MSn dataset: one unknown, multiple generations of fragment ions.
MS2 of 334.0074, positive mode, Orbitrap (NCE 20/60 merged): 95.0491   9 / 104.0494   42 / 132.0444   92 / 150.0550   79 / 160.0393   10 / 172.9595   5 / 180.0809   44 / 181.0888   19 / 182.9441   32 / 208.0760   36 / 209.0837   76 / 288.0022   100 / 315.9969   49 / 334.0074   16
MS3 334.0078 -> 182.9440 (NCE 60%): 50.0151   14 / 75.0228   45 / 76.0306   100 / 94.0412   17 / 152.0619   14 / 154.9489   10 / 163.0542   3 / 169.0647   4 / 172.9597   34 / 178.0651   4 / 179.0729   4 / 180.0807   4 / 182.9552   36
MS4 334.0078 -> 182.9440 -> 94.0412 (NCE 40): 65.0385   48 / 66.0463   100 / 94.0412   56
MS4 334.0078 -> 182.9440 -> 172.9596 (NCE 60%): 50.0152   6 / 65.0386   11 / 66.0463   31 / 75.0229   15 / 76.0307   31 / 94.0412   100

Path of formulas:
C15H13BrNO3+ -(C8H9NO2)-> C7H4BrO+
Question: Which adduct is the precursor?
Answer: [M+H]+
Question: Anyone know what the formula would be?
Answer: C15H12BrNO3
Question: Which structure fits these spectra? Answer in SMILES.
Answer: c1cc(Br)ccc1C(=O)c1cccc(CC(=O)O)c1N
Question: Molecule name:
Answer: Bromfenac
